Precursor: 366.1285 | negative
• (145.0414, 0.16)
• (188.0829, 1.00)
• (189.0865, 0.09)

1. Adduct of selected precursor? [M-H]-
2. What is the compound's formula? C20H21N3O2S
3. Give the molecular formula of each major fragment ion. 188.0829 C10H10N3O-, 145.0414 C8H5N2O-
4. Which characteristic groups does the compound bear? amide, thioether, benzene ring, pyrimidine
5. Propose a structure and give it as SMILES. CN(Cc1nc2ccccc2c(=O)[nH]1)C(=O)CSCCc1ccccc1
6. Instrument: Bruker timsTOF Pro 2
7. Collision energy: 40 eV
8. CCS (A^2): 188.7
